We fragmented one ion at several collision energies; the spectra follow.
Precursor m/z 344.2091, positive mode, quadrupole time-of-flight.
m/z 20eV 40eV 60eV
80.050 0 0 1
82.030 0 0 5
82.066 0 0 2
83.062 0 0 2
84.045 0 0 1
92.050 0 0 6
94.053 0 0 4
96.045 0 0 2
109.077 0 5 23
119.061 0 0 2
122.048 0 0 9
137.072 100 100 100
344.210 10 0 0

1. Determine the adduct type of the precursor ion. [M+H]+
2. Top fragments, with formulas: 137.072 C7H9N2O+, 109.077 C6H9N2+
3. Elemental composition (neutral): C18H25N5O2
4. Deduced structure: CCc1nn(C)cc1C(=O)N1CCC2CCC21c1nnc(C(C)C)o1
